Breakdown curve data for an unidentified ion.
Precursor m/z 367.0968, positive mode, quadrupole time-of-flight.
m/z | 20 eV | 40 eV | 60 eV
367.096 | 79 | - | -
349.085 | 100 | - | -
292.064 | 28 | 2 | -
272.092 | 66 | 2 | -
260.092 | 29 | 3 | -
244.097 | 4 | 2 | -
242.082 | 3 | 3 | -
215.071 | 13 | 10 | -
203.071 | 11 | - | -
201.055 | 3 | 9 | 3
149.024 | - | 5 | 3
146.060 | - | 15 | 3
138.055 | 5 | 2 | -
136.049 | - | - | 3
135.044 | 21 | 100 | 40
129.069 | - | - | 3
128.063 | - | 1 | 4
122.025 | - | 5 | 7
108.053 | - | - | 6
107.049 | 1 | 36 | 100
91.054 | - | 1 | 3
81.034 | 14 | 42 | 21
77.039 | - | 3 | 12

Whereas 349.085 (C16H17N2O5S+) is the most intense fragment under gentle conditions, 107.049 (C7H7O+) prevails under harsh ones.
adduct: [M+H]+
fragments: 349.085 C16H17N2O5S+, 292.064 C14H14NO4S+, 272.092 C15H14NO4+, 260.092 C14H14NO4+, 146.060 C9H8NO+, 135.044 C8H7O2+, 107.049 C7H7O+, 81.034 C5H5O+
formula: C16H18N2O6S
smiles: CN(Cc1ccc(C(=O)O)cc1)C(=O)c1ccc(CNS(C)(=O)=O)o1
